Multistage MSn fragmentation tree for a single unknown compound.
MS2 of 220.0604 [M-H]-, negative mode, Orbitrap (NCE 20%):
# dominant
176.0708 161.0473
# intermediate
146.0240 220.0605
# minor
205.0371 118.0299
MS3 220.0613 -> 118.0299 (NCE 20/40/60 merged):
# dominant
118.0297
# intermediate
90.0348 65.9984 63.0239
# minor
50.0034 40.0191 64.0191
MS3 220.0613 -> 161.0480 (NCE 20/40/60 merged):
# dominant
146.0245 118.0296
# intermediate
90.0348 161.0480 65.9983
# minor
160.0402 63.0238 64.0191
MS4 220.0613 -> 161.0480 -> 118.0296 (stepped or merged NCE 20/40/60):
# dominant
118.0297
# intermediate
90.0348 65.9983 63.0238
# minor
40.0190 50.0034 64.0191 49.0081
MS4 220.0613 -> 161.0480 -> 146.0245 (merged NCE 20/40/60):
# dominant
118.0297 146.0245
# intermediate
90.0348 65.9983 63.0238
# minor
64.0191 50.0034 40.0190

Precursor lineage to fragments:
C11H10NO4- -(C2H3O2)-> C9H7NO2- -(C2H3O)-> C7H4NO-
C11H10NO4- -(C2H3O2)-> C9H7NO2- -(CH3)-> C8H4NO2-
formula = C11H11NO4
smiles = c12cc(C(=O)O)[nH]c1cc(OC)c(OC)c2
